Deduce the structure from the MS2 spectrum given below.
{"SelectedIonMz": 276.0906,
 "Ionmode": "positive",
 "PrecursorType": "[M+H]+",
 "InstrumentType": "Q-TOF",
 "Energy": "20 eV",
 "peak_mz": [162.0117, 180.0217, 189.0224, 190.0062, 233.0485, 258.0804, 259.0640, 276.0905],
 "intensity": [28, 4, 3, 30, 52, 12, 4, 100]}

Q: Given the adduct [M+H]+, what is the neutral mass? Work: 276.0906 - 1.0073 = 275.0833 Da.
formula_candidates=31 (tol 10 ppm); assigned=C14H14ClN3O; error=+2.8 ppm; rdbe=9
Annotated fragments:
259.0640 C14H12ClN2O+, loss of ammonia (H3N)
258.0804 C14H13ClN3+, loss of water (H2O)
233.0485 C12H10ClN2O+, loss of C2H5N
190.0062 C10H5ClNO+, loss of C4H10N2
189.0224 C10H6ClN2+, loss of C4H9NO
162.0117 C9H5ClN+, loss of C5H10N2O
Bond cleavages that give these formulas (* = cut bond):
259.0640 *CCN(CC*)C(=O)c1nc2ccccc2cc1Cl
190.0062 *C(=O)c1nc2ccccc2cc1Cl
162.0117 *c1nc2ccccc2cc1Cl
Formula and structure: C14H14ClN3O; N1CCN(C(=O)c2nc3ccccc3cc2Cl)CC1
